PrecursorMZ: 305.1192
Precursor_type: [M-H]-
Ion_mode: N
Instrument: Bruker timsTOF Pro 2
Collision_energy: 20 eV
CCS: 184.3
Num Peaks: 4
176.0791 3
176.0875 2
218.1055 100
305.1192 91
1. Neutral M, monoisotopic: 306.1263
2. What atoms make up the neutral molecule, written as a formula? C13H18N6OS
3. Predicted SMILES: C(C)c1nsc(NCC2CCn3ncc(C(N)=O)c3C2)n1
4. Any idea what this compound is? 5-{[(3-ethyl-1,2,4-thiadiazol-5-yl)amino]methyl}-4H,5H,6H,7H-pyrazolo[1,5-a]pyridine-3-carboxamide
